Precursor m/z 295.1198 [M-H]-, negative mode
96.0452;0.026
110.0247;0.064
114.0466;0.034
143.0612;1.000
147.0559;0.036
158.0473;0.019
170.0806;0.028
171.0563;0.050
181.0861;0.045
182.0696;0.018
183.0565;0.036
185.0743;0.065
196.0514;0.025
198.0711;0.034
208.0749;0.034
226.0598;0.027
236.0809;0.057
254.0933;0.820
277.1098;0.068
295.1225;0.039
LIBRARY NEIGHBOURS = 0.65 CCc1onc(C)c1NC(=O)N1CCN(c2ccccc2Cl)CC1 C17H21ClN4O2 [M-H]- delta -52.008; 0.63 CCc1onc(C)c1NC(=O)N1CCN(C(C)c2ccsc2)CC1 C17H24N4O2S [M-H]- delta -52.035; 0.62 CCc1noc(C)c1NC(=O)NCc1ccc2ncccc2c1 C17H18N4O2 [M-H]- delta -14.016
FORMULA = C16H16N4O2
FRAGMENTS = 277.1098 C16H13N4O-; 254.0933 C14H12N3O2-; 236.0809 C14H10N3O-; 183.0565 C11H7N2O-; 181.0861 C8H11N3O2-; 171.0563 C10H7N2O-; 143.0612 C9H7N2-; 110.0247 C5H4NO2-
GROUPS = amide; alcohol; nitrile; benzene ring; pyrrolidine; pyrazole
SMILES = N#CCC1(O)CCN(C(=O)c2c[nH]nc2-c2ccccc2)C1
INSTRUMENT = Bruker timsTOF Pro 2
COLLISION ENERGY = 40 eV
CCS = 179.7
